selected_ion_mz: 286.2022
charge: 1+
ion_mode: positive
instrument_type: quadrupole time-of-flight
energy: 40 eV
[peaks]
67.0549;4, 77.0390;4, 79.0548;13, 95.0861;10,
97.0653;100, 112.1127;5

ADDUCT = [M+H]+
NEUTRAL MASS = 285.1940
FORMULA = C15H27NO4
RDBE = 3
SMILES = COCC1(C(=O)NC2CCCCCC2O)CCOCC1
